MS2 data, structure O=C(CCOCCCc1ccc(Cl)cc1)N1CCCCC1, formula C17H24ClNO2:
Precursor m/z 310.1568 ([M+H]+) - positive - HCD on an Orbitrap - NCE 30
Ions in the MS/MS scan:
strong, over 30% | 140.107 [C8H14NO+], 86.096 [C5H12N+]
medium, 5 to 30% | 310.157 [C17H25ClNO2+], 125.015 [C7H6Cl+], 112.075 [C6H10NO+]
weak, up to 5% | 158.117 [C8H16NO2+], 91.054 [C7H7+]
